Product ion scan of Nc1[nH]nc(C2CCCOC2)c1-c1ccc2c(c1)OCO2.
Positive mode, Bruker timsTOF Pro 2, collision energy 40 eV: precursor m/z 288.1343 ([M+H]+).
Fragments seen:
m/z	интенсивность	отнесение
147.055	16	C8H7N2O+
158.072	100	C9H8N3+
170.070	26	C10H8N3+
174.058	16
175.051	20
184.086	19	C11H10N3+
186.067	68	C10H8N3O+
187.064	19
195.092	18	C13H11N2+
198.064	20
199.050	17	C11H7N2O2+
203.070	28
204.077	21	C10H10N3O2+
212.080	17	C12H10N3O+
213.079	18	C13H11NO2+
240.114	16	C14H14N3O+
242.093	20	C13H12N3O2+
253.097	17	C15H13N2O2+
270.124	39	C15H16N3O2+
288.135	17	C15H18N3O3+
Collision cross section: 169.3
